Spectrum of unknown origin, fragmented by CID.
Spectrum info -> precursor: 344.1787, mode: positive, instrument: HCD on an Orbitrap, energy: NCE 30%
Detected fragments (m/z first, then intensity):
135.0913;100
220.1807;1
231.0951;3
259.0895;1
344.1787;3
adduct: [M+H]+
neutral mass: 343.1718
precursor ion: C19H26N3OS+
fragments: 135.0913 C8H11N2+
formula: C19H25N3OS
rdbe: 9
groups: amide, thiophene, pyrazole
smiles: c1c(CN(C(=O)Cc2cccs2)C2CCCC2)nn(C)c1C1CC1
